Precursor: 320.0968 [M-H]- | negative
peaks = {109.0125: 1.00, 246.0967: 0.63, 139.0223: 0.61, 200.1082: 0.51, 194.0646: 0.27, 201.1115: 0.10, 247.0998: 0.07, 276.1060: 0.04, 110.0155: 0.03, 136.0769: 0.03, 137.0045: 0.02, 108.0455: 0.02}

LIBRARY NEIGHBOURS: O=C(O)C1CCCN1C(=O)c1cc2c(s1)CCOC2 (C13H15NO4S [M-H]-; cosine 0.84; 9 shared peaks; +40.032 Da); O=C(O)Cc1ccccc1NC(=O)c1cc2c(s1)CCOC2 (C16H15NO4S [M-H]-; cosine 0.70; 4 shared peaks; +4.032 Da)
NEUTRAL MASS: 321.1035
CANDIDATE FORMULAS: C16H17ClFN3O (-1.1 ppm), C16H19NO4S (+1.9 ppm), C9H16FN7O3S (+6.7 ppm), C7H18F3N7S2 (+7.3 ppm), C12H21ClN3O3P (+9.9 ppm); 51 CHNOPSFCl formulas within 10 ppm
FORMULA: C16H19NO4S
FRAGMENTS: 276.1060 C15H18NO2S-, 246.0967 C14H16NOS-, 194.0646 C10H12NOS-, 139.0223 C7H7OS-, 109.0125 C6H5S-
NAME: 2-{4H,6H,7H-thieno[3,2-c]pyran-2-carbonyl}-octahydrocyclopenta[c]pyrrole-1-carboxylic acid
SMILES: O=C(O)C1C2CCCC2CN1C(=O)c1cc2c(s1)CCOC2
INSTRUMENT: Bruker timsTOF Pro 2
COLLISION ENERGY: 40 eV
CCS: 180.6
